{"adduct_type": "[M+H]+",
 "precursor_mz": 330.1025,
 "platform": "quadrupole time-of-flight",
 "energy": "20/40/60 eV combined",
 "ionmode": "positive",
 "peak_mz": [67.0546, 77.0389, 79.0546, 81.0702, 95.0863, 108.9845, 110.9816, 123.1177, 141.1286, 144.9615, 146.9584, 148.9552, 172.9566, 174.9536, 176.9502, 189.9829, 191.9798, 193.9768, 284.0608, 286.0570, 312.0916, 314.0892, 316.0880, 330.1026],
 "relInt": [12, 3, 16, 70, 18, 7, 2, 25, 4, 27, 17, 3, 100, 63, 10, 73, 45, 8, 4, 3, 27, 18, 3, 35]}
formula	C16H21Cl2NO2
rdbe	6
groups	amide; alcohol; benzene ring; aryl chloride
smiles	O=C(NC(CCO)C1CCCCC1)c1ccc(Cl)cc1Cl
